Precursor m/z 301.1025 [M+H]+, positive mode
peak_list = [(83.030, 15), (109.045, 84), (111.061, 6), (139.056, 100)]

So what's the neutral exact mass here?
300.0944
Candidate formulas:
C21H13FO (+0.6 ppm), C13H17FN2O3S (+2.8 ppm), C9H16N8S2 (+4.3 ppm), C13H20ClF3S (+8.6 ppm); 47 CHNOPSFCl formulas within 10 ppm
Which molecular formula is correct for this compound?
C13H17FN2O3S
Class-specific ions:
109.045 = fluorobenzyl
How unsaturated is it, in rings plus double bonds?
6
Structural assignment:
CCNC(=O)NC(=O)CSCc1cc(F)ccc1OC
MS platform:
Bruker timsTOF Pro 2
Collision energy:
stepped 20/40/60 eV
Collision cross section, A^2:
156.4
